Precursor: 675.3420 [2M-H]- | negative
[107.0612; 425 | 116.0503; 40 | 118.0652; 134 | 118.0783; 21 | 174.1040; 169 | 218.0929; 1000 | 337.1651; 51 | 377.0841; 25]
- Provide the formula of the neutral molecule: C19H22N4O2
- Determine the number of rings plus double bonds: 11
- Identify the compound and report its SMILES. C(CNC(=O)c1cc(C2CC2)[nH]n1)CC(=O)N1CCc2ccccc21
- Instrument: Bruker timsTOF Pro 2
- Energy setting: 60 eV
- Collision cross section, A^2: 249.3
